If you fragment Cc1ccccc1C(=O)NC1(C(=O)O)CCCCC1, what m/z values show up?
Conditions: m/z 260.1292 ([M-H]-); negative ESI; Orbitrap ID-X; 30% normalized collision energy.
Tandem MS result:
(91.055, 29) "C7H7-",(134.060, 5) "C8H8NO-",(216.139, 80) "C14H18NO-",(260.128, 100) "C15H18NO3-"
